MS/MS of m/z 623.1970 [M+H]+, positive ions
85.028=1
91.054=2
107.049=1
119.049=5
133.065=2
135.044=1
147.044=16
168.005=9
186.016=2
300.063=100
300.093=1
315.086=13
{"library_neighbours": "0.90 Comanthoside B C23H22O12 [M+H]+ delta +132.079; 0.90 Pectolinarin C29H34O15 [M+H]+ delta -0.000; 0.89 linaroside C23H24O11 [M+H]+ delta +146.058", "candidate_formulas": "C29H34O15 (-0.1 ppm), C35H31F4O4P (+0.2 ppm), C24H38Cl2F6O7 (-0.2 ppm), C18H36F2N2O19 (+2.7 ppm); 486 CHNOPSFCl formulas within 5 ppm", "formula": "C29H34O15", "smiles": "COc1ccc(-c2cc(=O)c3c(O)c(OC)c(OC4OC(CO)C(O)C(O)C4OC4OC(C)C(O)C(O)C4O)cc3o2)cc1", "instrument": "Orbitrap ID-X", "collision_energy": "NCE 60%"}
